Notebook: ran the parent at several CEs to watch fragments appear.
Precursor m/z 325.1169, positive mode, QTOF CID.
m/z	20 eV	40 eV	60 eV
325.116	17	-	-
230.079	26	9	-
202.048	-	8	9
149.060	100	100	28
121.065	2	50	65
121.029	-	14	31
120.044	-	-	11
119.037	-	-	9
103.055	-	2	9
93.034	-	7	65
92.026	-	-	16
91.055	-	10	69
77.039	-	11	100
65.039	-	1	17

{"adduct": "[M+H]+", "formula": "C16H15F3N2O2", "name": "3-ethoxy-N-(pyridin-2-yl)-N-(2,2,2-trifluoroethyl)benzamide", "smiles": "CCOc1cccc(C(=O)N(CC(F)(F)F)c2ccccn2)c1"}
